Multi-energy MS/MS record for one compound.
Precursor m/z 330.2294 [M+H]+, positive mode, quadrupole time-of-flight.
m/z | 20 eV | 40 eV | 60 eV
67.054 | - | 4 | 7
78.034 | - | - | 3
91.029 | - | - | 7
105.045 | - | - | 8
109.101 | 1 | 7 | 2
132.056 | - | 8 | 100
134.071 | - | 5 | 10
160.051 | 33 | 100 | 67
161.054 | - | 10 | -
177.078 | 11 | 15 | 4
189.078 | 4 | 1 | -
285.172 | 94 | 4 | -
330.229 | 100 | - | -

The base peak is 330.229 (C18H28N5O+) when the collision energy is low and 132.056 (C7H6N3+) when it is high.
{"formula": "C18H27N5O", "smiles": "C1CCCCC1C(CNC(=O)c1cnc2c(c1)ncn2C)N(C)C"}
